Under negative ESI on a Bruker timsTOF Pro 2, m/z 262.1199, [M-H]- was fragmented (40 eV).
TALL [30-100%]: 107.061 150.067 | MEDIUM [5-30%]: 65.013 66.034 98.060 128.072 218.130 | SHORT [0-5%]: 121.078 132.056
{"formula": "C13H17N3O3", "smiles": "CC1(C(=O)O)CCN(C(=O)c2cc(C3CC3)[nH]n2)C1"}
